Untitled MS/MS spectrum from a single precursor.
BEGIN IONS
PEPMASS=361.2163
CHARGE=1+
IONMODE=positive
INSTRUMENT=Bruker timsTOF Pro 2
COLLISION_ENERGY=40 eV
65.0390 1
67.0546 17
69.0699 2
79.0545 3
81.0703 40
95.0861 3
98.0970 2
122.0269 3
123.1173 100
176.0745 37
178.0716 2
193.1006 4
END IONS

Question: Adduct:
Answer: [M+H]+
Question: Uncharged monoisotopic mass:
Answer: 360.2083
Question: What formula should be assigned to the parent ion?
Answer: C17H33N2O4S+
Question: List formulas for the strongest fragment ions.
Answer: 193.1006 C7H17N2O2S+, 176.0745 C7H14NO2S+, 123.1173 C9H15+, 81.0703 C6H9+, 79.0545 C6H7+, 67.0546 C5H7+
Question: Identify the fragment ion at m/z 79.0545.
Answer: C6H7+
Question: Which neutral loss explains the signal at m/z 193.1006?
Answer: C10H16O2
Question: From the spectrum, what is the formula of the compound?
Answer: C17H32N2O4S
Question: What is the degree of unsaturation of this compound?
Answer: 3
Question: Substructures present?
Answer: amide; alcohol; sulfonamide; piperidine
Question: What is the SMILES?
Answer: CC(C)(C(=O)NCC1CCN(S(C)(=O)=O)CC1)C1CCC(O)CC1
